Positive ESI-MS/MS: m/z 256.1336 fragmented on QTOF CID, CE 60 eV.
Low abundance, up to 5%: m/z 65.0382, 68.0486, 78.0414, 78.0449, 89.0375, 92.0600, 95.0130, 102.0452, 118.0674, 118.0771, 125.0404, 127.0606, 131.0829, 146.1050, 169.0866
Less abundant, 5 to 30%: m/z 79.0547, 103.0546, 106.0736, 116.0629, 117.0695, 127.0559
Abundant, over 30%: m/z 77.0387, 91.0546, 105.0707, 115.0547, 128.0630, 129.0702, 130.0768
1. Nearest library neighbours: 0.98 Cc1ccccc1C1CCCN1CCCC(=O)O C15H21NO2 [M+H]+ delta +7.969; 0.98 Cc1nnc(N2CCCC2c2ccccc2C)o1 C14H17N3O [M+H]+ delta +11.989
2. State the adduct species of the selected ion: [M+H-H2O]+
3. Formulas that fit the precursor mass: C8H21ClFN5O2 (+0.4 ppm), C7H21FN5O3P (+1.0 ppm), C9H19N7OS (-1.1 ppm), C16H19NO3 (+1.4 ppm), C13H20FNO4 (-2.7 ppm); 13 CHNOPSFCl formulas within 10 ppm
4. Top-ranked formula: C16H19NO3
5. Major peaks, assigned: 129.0702 C10H9+, 115.0547 C9H7+, 105.0707 C8H9+, 91.0546 C7H7+, 77.0387 C6H5+
6. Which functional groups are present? carboxylic acid; amide; benzene ring; pyrrolidine
7. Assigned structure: Cc1ccccc1C1CCCN1C(=O)C1CC1C(=O)O
8. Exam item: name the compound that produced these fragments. 2-[2-(2-methylphenyl)pyrrolidine-1-carbonyl]cyclopropane-1-carboxylic acid
